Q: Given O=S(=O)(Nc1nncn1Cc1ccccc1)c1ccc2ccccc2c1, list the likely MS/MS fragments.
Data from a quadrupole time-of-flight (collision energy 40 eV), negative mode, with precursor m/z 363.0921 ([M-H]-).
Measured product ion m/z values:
191.017 100 C10H7O2S-
127.055 71 C10H7-
231.023 57
208.075 56
167.062 41
363.091 29 C19H15N4O2S-
207.068 21
143.051 16
271.029 6 C12H7N4O2S-
272.037 3 C12H8N4O2S-
82.029 2
